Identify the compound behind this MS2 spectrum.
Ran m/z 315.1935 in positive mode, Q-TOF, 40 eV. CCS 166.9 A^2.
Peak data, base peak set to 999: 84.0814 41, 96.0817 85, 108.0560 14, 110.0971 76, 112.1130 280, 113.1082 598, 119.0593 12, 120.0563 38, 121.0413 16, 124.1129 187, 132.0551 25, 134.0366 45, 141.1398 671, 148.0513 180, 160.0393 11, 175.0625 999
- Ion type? [M+H]+
- Neutral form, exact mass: 314.1855
- State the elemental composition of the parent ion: C16H23N6O+
- Dominant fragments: 175.0625 C8H7N4O+, 141.1398 C8H17N2+, 124.1129 C8H14N+, 113.1082 C6H13N2+, 112.1130 C7H14N+
- Suggest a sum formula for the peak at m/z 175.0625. C8H7N4O+
- Neutral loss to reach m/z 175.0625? C8H16N2
- Do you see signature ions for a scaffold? 84.0814 = tetrahydropyridinium (piperidine type)
- Assigned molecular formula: C16H22N6O
- What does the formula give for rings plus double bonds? 9
- Groups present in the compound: amide; tertiary amine; piperidine; pyrrolidine; pyrazole
- Exam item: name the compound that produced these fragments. 1'-methyl-4-{4-methyl-octahydro-1H-pyrrolo[3,2-b]pyridine-1-carbonyl}-1H,1'H-3,4'-bipyrazole
- Structure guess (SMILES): CN1CCCC2C1CCN2C(=O)c1c[nH]nc1-c1cnn(C)c1
